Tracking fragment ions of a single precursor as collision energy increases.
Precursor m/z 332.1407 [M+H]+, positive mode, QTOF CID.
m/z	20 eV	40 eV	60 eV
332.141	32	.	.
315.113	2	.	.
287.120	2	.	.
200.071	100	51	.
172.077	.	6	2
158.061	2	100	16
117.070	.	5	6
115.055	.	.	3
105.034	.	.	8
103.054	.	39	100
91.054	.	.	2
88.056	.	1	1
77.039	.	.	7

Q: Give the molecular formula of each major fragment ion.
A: 158.061 C7H9FNO2+
Q: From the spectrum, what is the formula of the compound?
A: C17H18FN3O3
Q: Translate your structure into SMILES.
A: NC(=O)C1CC(F)CN1C(=O)CCc1ncc(-c2ccccc2)o1
